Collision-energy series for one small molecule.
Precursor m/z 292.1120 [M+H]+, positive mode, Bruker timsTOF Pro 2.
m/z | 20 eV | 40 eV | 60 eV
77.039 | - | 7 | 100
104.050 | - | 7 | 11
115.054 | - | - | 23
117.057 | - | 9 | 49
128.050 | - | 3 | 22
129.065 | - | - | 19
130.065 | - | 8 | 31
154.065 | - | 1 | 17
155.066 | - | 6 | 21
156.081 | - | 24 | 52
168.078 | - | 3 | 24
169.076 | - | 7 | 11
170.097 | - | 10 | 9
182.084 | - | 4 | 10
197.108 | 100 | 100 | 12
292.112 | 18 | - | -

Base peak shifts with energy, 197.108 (C13H13N2+) first, then 77.039 (C6H5+) at the top of the ramp.
{"fragments": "197.108 C13H13N2+, 182.084 C12H10N2+, 169.076 C11H9N2+, 154.065 C11H8N+, 104.050 C7H6N+, 77.039 C6H5+", "formula": "C14H17N3O2S", "smiles": "CS(=O)(=O)NCc1nn(-c2ccccc2)c2c1CCC2"}
